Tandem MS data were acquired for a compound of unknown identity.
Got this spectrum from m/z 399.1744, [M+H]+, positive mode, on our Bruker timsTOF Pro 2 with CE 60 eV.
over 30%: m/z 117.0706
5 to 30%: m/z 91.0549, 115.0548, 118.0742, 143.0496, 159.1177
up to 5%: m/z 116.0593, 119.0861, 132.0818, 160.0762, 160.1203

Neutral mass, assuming [M+H]+: 399.1744 - 1.0073 = 398.1671 Da.
With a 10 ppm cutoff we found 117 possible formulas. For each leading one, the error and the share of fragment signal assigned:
C17H21F3N6O2 -1.7 ppm, 100%
C22H26N2O3S +1.8 ppm, 100%
C14H22N8O6 +2.2 ppm, 100%
The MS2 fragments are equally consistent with C22H26N2O3S and with C14H22N8O6; C22H26N2O3S is the formula (+1.8 ppm, RDBE 11).
Annotated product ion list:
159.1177 C12H15+, loss of C10H12N2O3S
143.0496 C10H7O+, loss of C12H20N2O2S
117.0706 C9H9+, loss of C13H18N2O3S
115.0548 C9H7+, loss of C13H20N2O3S
91.0549 C7H7+, loss of C15H20N2O3S; benzyl/tropylium
The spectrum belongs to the C22H26N2O3S compound c12cc(C(=O)NC3CCc4ccc(C(C)C)cc43)cc(S(N)(=O)=O)c1CCC2.
